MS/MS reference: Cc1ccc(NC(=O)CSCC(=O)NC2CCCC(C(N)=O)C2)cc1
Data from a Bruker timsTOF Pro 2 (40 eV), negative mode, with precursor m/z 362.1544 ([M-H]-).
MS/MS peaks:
106.067; 1.00 C7H8N-
124.077; 0.75 C7H10NO-
96.009; 0.57
213.070; 0.40 C9H13N2O2S-
144.045; 0.33
179.040; 0.28 C9H9NOS-
148.077; 0.28 C9H10NO-
160.077; 0.21
170.064; 0.14 C8H12NOS-
72.975; 0.11 C2HOS-
90.001; 0.11 C2H4NOS-
310.157; 0.09
150.038; 0.09 C8H8NS-
178.033; 0.09 C9H8NOS-
165.104; 0.07 C9H13N2O-
179.082; 0.05
203.082; 0.05
136.076; 0.05 C8H10NO-
Ion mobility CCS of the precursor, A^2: 185.0
